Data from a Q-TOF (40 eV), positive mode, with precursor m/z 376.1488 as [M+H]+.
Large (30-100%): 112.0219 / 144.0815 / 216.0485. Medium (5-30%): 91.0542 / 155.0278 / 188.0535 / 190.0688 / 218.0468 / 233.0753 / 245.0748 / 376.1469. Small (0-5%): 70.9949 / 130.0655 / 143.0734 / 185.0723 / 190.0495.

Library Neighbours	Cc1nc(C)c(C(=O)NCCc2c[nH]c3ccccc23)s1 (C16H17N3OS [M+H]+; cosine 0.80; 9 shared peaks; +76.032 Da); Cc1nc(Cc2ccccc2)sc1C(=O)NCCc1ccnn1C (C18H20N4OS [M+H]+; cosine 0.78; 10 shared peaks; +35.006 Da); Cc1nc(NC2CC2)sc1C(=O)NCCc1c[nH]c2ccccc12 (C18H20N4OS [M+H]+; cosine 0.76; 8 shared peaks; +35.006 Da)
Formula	C22H21N3OS
Fragments	245.0748 C13H13N2OS+, 233.0753 C12H13N2OS+, 216.0485 C12H10NOS+, 190.0688 C11H12NS+, 188.0535 C11H10NS+, 155.0278 C6H7N2OS+, 144.0815 C10H10N+, 112.0219 C5H6NS+
Diagnostic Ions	130.0655 = indolylmethyl (quinolinium), 91.0542 = benzyl/tropylium
Smiles	Cc1nc(Cc2ccccc2)sc1C(=O)NCCc1c[nH]c2ccccc12
